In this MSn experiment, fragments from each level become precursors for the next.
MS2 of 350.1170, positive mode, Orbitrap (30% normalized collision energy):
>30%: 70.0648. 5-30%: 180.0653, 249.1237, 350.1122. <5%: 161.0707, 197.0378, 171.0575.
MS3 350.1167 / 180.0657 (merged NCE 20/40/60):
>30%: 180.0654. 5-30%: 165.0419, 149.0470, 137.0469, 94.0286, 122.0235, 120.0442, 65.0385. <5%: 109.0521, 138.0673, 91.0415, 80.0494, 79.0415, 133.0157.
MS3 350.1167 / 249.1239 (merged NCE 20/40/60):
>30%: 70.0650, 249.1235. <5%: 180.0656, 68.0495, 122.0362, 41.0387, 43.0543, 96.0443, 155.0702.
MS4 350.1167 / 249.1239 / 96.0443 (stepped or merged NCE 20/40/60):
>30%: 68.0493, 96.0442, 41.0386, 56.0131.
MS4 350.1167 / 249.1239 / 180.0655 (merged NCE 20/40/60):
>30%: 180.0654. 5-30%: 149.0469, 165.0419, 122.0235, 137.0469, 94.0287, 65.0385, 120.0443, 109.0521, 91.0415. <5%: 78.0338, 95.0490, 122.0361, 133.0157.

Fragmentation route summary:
C16H20N3O4S+, minus C7H10N2OS gives C9H10NO3+
C16H20N3O4S+, minus C3H3NOS gives C13H17N2O3+, minus C8H11NO2 gives C5H6NO+
C16H20N3O4S+, minus C3H3NOS gives C13H17N2O3+, minus C4H7N gives C9H10NO3+
Adduct	[M+H]+
Formula	C16H19N3O4S
Smiles	C1CC(Oc2nccs2)CN1C(=O)Nc1cc(OC)cc(OC)c1
Name	N-(3,5-dimethoxyphenyl)-3-(1,3-thiazol-2-yloxy)pyrrolidine-1-carboxamide
